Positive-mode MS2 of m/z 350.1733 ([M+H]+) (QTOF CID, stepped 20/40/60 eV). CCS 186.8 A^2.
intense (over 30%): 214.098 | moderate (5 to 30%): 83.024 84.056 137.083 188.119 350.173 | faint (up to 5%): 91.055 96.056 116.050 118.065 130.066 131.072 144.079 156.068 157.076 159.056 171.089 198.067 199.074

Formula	C18H19N7O
Smiles	Cc1ccccc1-c1cc(NC(=O)Nc2ccn(CCC#N)n2)n(C)n1
